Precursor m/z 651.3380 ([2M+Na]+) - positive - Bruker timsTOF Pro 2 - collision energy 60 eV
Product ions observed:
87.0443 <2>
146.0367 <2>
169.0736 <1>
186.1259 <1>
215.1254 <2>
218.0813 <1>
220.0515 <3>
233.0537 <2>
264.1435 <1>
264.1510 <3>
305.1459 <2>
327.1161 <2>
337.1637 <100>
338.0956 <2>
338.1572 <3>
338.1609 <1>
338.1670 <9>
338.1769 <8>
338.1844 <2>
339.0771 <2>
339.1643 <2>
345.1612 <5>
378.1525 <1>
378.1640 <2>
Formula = C17H22N4O2
Fragments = 337.1637 C17H22N4NaO2+
Smiles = N(C(=O)C(=O)Nc1ccn(C)n1)C(C)C(C)(C)c1ccccc1
